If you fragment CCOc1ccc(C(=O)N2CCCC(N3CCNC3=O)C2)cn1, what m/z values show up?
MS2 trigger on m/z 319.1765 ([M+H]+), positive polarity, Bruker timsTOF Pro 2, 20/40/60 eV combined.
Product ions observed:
mz <- c(319.177, 196.108, 152.119, 150.056, 122.025, 94.030, 84.081, 66.034)
intensity <- c(57, 5, 3, 90, 100, 23, 2, 3)
